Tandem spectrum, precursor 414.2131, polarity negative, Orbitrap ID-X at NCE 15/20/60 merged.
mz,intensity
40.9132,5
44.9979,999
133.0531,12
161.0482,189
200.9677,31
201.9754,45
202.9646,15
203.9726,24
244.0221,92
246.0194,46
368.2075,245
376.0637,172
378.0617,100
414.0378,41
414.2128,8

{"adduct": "[M+HCOO]-", "neutral_mass": "369.2165", "candidate_formulas": "C15H27F4N5O (-0.7 ppm), C13H32N5O5P (+2.1 ppm), C20H27N5O2 (-4.3 ppm), C11H29FN9O2P (-4.6 ppm); 16 CHNOPSFCl formulas within 5 ppm", "formula": "C20H27N5O2", "precursor_ion": "C21H28N5O4-", "neutral_losses": "CH2O2 (formic acid from the adduct) to 368.2075", "smiles": "O=C1CCc2cc(OCCCCc3nnnn3C3CCCCC3)ccc2N1", "name": "cilostazol"}
